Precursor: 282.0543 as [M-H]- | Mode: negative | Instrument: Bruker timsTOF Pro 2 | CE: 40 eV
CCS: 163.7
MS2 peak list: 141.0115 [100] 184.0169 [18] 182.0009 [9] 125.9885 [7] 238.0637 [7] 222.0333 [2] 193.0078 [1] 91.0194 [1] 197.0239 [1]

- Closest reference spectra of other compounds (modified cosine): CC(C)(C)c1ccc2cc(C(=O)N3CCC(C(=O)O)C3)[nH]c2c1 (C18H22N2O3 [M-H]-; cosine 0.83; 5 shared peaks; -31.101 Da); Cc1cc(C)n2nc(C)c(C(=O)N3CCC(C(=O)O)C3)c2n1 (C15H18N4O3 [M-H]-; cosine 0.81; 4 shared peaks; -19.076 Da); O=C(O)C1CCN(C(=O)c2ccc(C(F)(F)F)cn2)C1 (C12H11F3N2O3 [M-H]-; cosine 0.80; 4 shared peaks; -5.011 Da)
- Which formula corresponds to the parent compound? C13H14ClNO4
- MS2 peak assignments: 184.0169 C8H7ClNO2-, 182.0009 C8H5ClNO2-, 141.0115 C7H6ClO-
- Sum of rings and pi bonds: 7
- SMILES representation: C(=O)(c1ccc(Cl)c(OC)c1)N1CCC(C(=O)O)C1
- State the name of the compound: 1-(4-chloro-3-methoxybenzoyl)pyrrolidine-3-carboxylic acid
